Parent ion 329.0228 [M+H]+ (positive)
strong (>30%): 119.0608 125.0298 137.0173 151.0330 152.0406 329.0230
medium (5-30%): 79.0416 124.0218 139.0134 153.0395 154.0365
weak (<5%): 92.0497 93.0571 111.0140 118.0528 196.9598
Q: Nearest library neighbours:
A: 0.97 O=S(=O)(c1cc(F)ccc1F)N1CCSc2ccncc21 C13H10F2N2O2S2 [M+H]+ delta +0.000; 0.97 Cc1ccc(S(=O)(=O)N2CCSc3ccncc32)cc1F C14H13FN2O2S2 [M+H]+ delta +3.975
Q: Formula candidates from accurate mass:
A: C13H10F2N2O2S2 (+1.1 ppm), C16H9O6P (+5.6 ppm), C9H13ClN2O7S (+7.1 ppm); 116 CHNOPSFCl formulas within 10 ppm
Q: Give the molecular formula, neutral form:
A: C13H10F2N2O2S2
Q: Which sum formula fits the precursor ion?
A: C13H11F2N2O2S2+
Q: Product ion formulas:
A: 152.0406 C7H8N2S+; 137.0173 C6H5N2S+; 119.0608 C7H7N2+
Q: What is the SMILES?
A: O=S(=O)(c1ccc(F)cc1F)N1CCSc2ccncc21
Q: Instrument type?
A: Bruker timsTOF Pro 2
Q: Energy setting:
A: stepped 20/40/60 eV
Q: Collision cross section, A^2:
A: 162.6
